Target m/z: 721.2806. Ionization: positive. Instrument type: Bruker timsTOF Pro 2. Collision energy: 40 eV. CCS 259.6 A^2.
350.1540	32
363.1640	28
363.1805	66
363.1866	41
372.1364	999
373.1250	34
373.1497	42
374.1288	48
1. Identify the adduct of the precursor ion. [2M+Na]+
2. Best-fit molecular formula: C17H23N3O3S
3. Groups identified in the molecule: amide; urea; thioether; benzene ring; pyrrolidine
4. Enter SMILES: O=C(COc1ccccc1)N1CCC(NC(=O)N2CCSCC2)C1
